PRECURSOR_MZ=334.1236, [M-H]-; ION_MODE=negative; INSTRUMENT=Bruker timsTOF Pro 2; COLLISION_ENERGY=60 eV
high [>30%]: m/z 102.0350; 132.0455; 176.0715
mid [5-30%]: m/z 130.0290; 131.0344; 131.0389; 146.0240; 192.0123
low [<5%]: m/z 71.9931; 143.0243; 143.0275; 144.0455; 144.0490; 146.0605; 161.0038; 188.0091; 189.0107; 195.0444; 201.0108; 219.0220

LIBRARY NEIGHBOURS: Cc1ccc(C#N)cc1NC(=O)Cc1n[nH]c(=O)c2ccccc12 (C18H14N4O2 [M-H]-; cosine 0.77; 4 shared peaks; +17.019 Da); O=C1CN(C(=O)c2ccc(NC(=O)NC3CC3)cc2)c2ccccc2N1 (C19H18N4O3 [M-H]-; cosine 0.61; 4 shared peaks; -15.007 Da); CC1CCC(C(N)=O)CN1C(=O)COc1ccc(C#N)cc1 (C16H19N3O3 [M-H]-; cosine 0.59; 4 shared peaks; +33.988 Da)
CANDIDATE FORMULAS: C12H24ClF2NO5 (-0.7 ppm), C14H15F2N7O (+0.8 ppm), C16H21N3O3S (+1.5 ppm), C10H24Cl2FN5O2 (+5.3 ppm); 58 CHNOPSFCl formulas within 10 ppm
FORMULA: C16H21N3O3S
PRECURSOR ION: C16H20N3O3S-
FRAGMENTS: 201.0108 C10H5N2OS-
SMILES: CCNC(=O)Nc1nc(-c2ccc(OC)c(COCC)c2)cs1
